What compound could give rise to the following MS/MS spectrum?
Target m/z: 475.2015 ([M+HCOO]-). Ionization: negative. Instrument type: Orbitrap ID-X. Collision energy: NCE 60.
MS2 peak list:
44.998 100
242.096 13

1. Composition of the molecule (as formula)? C22H30N4O3S
2. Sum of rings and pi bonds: 10
3. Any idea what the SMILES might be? Cc1nn(Cc2ccc(C(=O)NCC3CC3)cc2)c(C)c1S(=O)(=O)N1CCCCC1
4. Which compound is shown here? N-(CYCLOPROPYLMETHYL)-4-{[3,5-DIMETHYL-4-(PIPERIDINE-1-SULFONYL)-1H-PYRAZOL-1-YL]METHYL}BENZAMIDE
